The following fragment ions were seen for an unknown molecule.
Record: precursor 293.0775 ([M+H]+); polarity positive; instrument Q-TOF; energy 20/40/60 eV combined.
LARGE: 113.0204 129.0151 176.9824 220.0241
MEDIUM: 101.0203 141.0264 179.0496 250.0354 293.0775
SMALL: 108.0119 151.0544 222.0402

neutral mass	292.0693
fragments	250.0354 C9H10F2NO3S+; 220.0241 C8H8F2NO2S+; 176.9824 C6H3F2O2S+; 151.0544 C4H11N2O2S+; 113.0204 C6H3F2+
formula	C11H14F2N2O3S
rdbe	5
smiles	CN(C)C(=O)CN(C)S(=O)(=O)c1c(F)cccc1F
